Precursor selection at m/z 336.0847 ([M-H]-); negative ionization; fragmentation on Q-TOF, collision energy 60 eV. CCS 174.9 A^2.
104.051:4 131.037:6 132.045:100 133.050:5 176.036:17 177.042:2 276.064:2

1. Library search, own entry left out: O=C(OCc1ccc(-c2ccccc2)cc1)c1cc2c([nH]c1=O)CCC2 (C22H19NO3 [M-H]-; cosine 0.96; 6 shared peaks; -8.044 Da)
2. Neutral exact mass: 337.0926
3. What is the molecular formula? C17H14F3NO3
4. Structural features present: ester; benzene ring; pyridine; trifluoromethyl
5. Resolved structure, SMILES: O=C(OCc1cccc(C(F)(F)F)c1)c1cc2c([nH]c1=O)CCC2
